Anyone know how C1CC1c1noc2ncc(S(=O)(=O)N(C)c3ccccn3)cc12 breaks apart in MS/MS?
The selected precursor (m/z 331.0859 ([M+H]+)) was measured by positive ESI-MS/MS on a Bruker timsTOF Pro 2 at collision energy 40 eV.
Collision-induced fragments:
Strong (> 30 %): 79.043 [C5H5N+],80.050 [C5H6N+],107.061 [C6H7N2+],108.069 [C6H8N2+]
Weak (≤ 5 %): 78.035 [C5H4N+],133.077 [C8H9N2+]
